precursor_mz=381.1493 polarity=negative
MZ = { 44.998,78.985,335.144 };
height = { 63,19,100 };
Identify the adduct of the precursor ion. [M+HCOO]-. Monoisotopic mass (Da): 336.1508. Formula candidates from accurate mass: C25H20O (-0.9 ppm), C17H24N2O3S (+1.0 ppm), C14H25FN2O4S (-2.4 ppm); 25 CHNOPSFCl formulas within 5 ppm. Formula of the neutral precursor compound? C17H24N2O3S. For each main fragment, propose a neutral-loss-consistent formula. 335.144 C17H23N2O3S-; 78.985 CH3O2S-. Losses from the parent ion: CH2O2 (formic acid from the adduct) to 335.144. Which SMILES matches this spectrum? C1(Cc2ccccc2)CCN(C(=O)NC2CCS(=O)(=O)C2)CC1. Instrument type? Orbitrap ID-X. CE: NCE 20.
